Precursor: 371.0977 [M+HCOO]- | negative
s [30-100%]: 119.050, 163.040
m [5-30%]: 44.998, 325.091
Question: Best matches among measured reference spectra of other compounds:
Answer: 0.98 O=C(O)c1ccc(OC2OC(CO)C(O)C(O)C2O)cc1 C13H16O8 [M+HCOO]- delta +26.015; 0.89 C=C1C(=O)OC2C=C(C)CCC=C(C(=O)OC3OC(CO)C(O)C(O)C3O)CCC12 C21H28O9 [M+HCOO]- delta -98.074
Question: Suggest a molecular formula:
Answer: C15H18O8
Question: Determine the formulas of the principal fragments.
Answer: 325.091 C15H17O8-, 163.040 C9H7O3-, 119.050 C8H7O-, 44.998 CHO2-
Question: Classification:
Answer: Carbohydrates and carbohydrate conjugates
Question: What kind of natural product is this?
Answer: Shikimates and Phenylpropanoids; Phenylpropanoids (C6-C3); Cinnamic acids and derivatives
Question: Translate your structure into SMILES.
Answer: O=C(O)C=Cc1ccc(OC2OC(CO)C(O)C(O)C2O)cc1
Question: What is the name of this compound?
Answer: 4-O-beta-D-glucosyl-4-coumaric acid
Question: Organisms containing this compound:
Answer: Ribes rubrum, Ribes nigrum, Picea abies, among others
Question: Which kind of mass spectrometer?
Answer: Orbitrap ID-X
Question: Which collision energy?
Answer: NCE 15/20/60 merged
